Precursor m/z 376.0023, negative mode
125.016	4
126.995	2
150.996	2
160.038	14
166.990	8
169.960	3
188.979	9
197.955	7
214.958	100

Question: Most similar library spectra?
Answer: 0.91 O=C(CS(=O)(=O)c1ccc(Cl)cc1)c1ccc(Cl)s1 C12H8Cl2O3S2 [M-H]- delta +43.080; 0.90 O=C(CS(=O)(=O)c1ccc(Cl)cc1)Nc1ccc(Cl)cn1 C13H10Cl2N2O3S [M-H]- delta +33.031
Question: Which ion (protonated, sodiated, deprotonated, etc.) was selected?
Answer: [M-H]-
Question: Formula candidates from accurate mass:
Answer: C15H11ClF3NO3S (-1.2 ppm), C12H6F3N3O8 (-3.0 ppm), C10H15Cl2F2N5S2 (-4.8 ppm), C20H9FNO2PS (+5.3 ppm), C11H4F5N7OS (-6.0 ppm); 169 CHNOPSFCl formulas within 10 ppm
Question: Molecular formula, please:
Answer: C15H11ClF3NO3S
Question: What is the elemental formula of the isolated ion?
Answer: C15H10ClF3NO3S-
Question: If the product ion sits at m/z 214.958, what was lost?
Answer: C7H6F3N
Question: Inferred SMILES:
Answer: O=C(CS(=O)(=O)c1ccc(Cl)cc1)Nc1ccc(C(F)(F)F)cc1
Question: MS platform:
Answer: Bruker timsTOF Pro 2
Question: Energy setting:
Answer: 40 eV
Question: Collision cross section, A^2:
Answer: 179.8
